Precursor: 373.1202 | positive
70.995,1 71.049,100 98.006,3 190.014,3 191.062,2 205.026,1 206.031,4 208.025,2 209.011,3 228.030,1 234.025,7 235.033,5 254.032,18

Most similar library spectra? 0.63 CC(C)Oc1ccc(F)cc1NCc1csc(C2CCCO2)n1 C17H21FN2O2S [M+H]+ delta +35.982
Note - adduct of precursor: [M+H]+
Q: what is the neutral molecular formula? C17H19F3N2O2S
Assign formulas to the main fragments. 254.032 C11H8F2N2OS+, 71.049 C4H7O+
Functional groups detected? aniline nitrogen, benzene ring, thiazole, trifluoromethyl
What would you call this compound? 2-ethoxy-N-{[2-(oxolan-2-yl)-1,3-thiazol-4-yl]methyl}-5-(trifluoromethyl)aniline
What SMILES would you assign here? CCOc1ccc(C(F)(F)F)cc1NCc1csc(C2CCCO2)n1
Instrument: Bruker timsTOF Pro 2
Collision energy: 60 eV
CCS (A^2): 179.3
